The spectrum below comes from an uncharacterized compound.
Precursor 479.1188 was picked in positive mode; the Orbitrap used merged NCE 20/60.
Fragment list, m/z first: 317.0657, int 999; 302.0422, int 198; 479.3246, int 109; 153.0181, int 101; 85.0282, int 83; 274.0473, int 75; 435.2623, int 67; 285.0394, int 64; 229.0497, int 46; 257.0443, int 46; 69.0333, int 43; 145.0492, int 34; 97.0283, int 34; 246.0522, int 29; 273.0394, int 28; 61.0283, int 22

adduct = [M+H]+
neutral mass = 478.1111
precursor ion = C22H23O12+
fragments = 317.0657 C16H13O7+; 302.0422 C15H10O7+; 153.0181 C7H5O4+
neutral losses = C6H10O5 (an anhydrohexose) to 317.0657
diagnostic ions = 153.0181 = flavonoid A-ring RDA ion (1,3A+)
formula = C22H22O12
rdbe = 12
class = Flavonoid glycosides
np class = Shikimates and Phenylpropanoids / Flavonoids / Flavonols
groups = phenol, alcohol, methoxy, glycoside, benzene ring
name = Isorhamnetin 3-galactoside
smiles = C(O)C1OC(Oc2c(-c3ccc(O)c(OC)c3)oc3cc(O)cc(O)c3c2=O)C(O)C(O)C1O
reported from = Ginkgo biloba, Brassica rapa, among others
